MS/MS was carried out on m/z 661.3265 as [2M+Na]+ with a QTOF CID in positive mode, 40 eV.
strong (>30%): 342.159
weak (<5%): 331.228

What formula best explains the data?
C20H21N3O
